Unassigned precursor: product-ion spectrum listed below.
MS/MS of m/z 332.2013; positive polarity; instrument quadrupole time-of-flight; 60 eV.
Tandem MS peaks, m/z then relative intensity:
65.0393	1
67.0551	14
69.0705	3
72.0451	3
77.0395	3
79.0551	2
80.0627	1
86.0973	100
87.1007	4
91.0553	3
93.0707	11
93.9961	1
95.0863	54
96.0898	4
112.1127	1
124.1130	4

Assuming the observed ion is [M+H]+, M is 332.2013 - 1.0073 = 331.1940 Da.
Taking C15H29N3O3S from the 22 candidates at 10 ppm (+3.2 ppm error, RDBE 3).
Fragment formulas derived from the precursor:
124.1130 C8H14N+, loss of C7H16N2O3S
95.0863 C7H11+, loss of C8H19N3O3S
93.0707 C7H9+, loss of C8H21N3O3S
86.0973 C5H12N+, loss of C10H18N2O3S
77.0395 C6H5+, loss of C9H25N3O3S
69.0705 C5H9+, loss of C10H21N3O3S
67.0551 C5H7+, loss of C10H23N3O3S
Explained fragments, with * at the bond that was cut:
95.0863 *CC1(*)CCCCC1
93.0707 *CC1(*)CCCCC1
86.0973 *N1CCCCC1
Match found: C15H29N3O3S / CNS(=O)(=O)CC(=O)NCC1(N2CCCCC2)CCCCC1
